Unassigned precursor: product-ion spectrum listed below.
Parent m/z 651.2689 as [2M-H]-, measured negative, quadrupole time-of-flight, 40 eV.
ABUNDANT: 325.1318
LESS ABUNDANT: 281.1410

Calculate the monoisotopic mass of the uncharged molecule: 326.1379. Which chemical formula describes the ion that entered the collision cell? C34H35N8O6-. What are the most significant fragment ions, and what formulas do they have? 325.1318 C17H17N4O3-; 281.1410 C16H17N4O-. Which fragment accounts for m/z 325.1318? C17H17N4O3-. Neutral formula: C17H18N4O3. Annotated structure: O=C(O)C1CCCN(C(=O)c2cccc(Nc3cnccn3)c2)C1.
